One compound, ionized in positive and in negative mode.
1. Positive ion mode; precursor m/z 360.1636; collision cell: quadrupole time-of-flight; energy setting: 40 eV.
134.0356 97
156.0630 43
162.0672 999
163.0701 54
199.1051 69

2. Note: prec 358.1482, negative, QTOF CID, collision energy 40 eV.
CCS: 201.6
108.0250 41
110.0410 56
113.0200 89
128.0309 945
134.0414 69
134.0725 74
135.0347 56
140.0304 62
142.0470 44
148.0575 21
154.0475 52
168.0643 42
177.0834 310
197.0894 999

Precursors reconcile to 359.1563 from 360.1636 as [M+H]+, 359.1555 from 358.1482 as [M-H]-.
{"formula": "C18H19F2N5O", "fragments": "from the [M-H]- precursor, 197.0894 C10H11F2N2-, 177.0834 C10H10FN2-, 134.0725 C7H8N3-, 128.0309 C6H4F2N-, 113.0200 C6H3F2-", "smiles": "O=C(Nc1cnc(C2CC2)nc1)N1CCN(c2cc(F)ccc2F)CC1"}
